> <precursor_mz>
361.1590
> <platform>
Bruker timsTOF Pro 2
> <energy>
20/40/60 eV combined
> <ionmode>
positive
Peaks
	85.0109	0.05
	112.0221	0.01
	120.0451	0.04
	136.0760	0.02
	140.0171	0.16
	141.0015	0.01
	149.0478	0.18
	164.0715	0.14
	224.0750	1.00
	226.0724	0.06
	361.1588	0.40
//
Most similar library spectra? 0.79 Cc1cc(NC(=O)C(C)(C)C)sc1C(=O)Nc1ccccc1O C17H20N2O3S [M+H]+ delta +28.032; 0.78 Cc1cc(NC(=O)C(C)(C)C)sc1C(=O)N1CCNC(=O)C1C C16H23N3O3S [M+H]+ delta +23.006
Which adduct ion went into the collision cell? [M+H]+
Which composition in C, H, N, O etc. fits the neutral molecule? C19H24N2O3S
What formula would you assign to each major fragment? 224.0750 C11H14NO2S+, 164.0715 C9H10NO2+, 149.0478 C8H7NO2+, 140.0171 C6H6NOS+, 120.0451 C7H6NO+
Rings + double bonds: 9
Which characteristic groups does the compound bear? amide; methoxy; benzene ring; thiophene
What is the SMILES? COc1ccccc1N(C)C(=O)c1sc(NC(=O)C(C)(C)C)cc1C
